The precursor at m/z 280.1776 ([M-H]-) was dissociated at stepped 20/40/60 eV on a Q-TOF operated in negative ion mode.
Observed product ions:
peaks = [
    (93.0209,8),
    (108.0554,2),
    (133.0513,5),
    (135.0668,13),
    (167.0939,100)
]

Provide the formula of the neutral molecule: C13H23N5O2. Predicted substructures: amide, methoxy, tertiary amine, pyrrolidine. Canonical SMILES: CCN(C)C(=O)CCN1CC(OC)CC1c1ncn[nH]1.
